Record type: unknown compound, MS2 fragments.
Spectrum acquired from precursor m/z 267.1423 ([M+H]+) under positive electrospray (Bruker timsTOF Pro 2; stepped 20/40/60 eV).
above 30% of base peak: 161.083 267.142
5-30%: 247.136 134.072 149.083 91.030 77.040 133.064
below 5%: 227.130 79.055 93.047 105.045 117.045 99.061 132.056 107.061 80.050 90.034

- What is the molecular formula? C13H16F2N4
- Structure, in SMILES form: Cc1nnc(NCC2CCCC2(F)F)c(C#N)c1C
